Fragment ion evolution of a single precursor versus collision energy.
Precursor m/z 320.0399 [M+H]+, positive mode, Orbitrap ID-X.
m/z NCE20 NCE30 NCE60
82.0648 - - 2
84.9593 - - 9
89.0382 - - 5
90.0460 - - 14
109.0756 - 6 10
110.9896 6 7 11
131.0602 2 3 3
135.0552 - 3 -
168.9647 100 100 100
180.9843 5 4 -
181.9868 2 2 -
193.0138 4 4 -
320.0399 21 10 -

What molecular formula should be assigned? C14H14BrN3O. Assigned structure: Cc1ncnc(C(=O)NCc2ccc(Br)cc2)c1C. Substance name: N-[(4-Bromophenyl)methyl]-5,6-dimethylpyrimidine-4-carboxamide.
